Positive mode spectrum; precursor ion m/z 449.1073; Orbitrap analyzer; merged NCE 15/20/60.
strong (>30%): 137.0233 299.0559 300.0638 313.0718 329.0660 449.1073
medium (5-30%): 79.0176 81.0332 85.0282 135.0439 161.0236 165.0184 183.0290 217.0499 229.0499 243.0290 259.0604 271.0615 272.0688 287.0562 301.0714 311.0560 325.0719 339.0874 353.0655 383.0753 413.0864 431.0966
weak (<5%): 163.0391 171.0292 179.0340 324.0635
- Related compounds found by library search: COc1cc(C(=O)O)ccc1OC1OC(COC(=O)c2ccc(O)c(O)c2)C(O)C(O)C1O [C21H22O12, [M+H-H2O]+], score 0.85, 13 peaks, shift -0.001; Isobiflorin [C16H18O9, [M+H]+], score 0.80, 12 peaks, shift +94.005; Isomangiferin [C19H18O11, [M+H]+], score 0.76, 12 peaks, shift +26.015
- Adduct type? [M+H]+
- What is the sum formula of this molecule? C21H20O11
- Ontology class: Flavonoid glycosides
- Identify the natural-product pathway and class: Shikimates and Phenylpropanoids > Flavonoids
- Give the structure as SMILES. O=c1cc(-c2ccc(O)c(O)c2)oc2c(C3OC(CO)C(O)C(O)C3O)c(O)cc(O)c12
- Exam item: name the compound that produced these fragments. Orientin
